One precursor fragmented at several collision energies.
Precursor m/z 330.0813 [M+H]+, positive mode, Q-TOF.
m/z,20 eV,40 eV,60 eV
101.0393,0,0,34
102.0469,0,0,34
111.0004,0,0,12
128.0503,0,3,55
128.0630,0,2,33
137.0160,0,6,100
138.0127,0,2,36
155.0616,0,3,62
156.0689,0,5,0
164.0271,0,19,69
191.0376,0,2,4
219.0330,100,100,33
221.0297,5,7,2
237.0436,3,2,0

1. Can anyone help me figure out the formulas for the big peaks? 219.0330 C11H8ClN2O+
2. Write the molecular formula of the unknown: C17H13ClFN3O
3. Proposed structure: Cc1c(C(=O)Nc2ccccc2F)n[nH]c1-c1ccc(Cl)cc1
